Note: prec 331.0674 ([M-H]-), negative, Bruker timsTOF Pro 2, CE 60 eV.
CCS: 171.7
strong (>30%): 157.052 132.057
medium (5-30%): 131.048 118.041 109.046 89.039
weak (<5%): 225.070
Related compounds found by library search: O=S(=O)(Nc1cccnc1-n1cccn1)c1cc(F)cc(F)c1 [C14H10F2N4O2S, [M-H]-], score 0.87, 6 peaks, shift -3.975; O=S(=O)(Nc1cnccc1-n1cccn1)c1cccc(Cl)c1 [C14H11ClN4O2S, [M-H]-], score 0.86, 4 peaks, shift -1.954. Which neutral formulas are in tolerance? C15H13FN4O2S (+1.1 ppm), C13H18FN2O3PS (-3.9 ppm), C14H15ClF6 (-5.9 ppm), C12H17FN4O2S2 (-9.1 ppm), C19H13N2O2P (+9.7 ppm); 90 CHNOPSFCl formulas within 10 ppm. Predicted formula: C15H13FN4O2S. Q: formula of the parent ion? C15H12FN4O2S-. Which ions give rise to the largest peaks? 157.052 C8H5N4-; 109.046 C7H6F-; 89.039 C7H5-. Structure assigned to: 3-fluoro-4-methyl-N-[2-(1H-pyrazol-1-yl)pyridin-3-yl]benzene-1-sulfonamide. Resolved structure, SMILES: Cc1ccc(S(=O)(=O)Nc2cccnc2-n2cccn2)cc1F.
